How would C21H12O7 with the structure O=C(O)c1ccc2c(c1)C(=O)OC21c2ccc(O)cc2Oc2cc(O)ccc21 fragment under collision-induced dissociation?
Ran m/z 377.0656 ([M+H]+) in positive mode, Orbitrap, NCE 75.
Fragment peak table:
ms2 = [(287.0710, 100, "C19H11O3+"), (202.0781, 88), (231.0810, 86), (259.0760, 51, "C18H11O2+"), (215.0860, 49), (203.0860, 49), (258.0681, 48, "C18H10O2+"), (333.0764, 38, "C20H13O5+"), (331.0606, 34, "C20H11O5+"), (289.0867, 32, "C19H13O3+"), (271.0761, 26, "C19H11O2+"), (229.0500, 21, "C13H9O4+"), (286.0632, 21, "C19H10O3+"), (315.0658, 18, "C20H11O4+"), (65.0387, 18, "C5H5+"), (275.0709, 15, "C18H11O3+")]
